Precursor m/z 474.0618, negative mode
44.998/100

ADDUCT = [M+HCOO]-
FORMULA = C17H15ClF3N5OS
NAME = 1-{6-CHLORO-[1,2,4]TRIAZOLO[4,3-A]PYRIDIN-3-YL}-4-[5-(TRIFLUOROMETHYL)THIOPHENE-2-CARBONYL]-1,4-DIAZEPANE
SMILES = O=C(c1ccc(C(F)(F)F)s1)N1CCCN(c2nnc3ccc(Cl)cn23)CC1
INSTRUMENT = Orbitrap ID-X
COLLISION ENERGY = 15% (normalized)
